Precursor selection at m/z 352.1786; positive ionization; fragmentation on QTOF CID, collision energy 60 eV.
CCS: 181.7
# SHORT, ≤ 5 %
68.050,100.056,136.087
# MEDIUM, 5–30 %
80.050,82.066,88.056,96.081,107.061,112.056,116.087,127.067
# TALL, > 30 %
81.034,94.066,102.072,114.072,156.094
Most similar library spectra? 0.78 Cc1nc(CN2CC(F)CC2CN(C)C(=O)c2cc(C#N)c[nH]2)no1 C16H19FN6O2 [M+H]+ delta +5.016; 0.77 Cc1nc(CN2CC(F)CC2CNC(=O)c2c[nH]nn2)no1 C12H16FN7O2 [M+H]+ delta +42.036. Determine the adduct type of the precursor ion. [M+H]+. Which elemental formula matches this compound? C16H22FN5O3. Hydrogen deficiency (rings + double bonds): 8. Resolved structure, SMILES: Cc1nc(CN2CC(F)CC2CN(C)C(=O)NCc2ccoc2)no1.
